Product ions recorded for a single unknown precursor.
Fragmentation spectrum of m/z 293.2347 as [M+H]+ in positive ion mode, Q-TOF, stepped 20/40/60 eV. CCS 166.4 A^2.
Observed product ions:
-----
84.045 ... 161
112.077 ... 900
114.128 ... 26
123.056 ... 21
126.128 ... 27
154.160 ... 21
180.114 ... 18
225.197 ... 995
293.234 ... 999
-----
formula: C16H28N4O
smiles: CC1CC(C)CN(CCCNC(=O)CCn2cccn2)C1
